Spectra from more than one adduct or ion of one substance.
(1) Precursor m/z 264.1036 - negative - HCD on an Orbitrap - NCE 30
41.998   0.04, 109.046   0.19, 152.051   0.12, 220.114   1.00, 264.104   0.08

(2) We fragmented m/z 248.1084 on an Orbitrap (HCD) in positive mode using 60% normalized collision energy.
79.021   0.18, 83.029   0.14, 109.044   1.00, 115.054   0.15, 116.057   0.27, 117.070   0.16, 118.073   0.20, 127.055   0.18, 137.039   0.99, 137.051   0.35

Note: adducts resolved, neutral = 265.1109 from 264.1036 as [M-H]-; 265.1117 from 248.1084 as [M+H-H2O]+.
Formula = C14H16FNO3
Fragments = from the [M-H]- precursor, 220.114 C13H15FNO-; 152.051 C8H7FNO-; 109.046 C7H6F-; 41.998 CNO-
Smiles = c1cc(C(=O)N2CCCC(C(=O)O)C2)cc(C)c1F
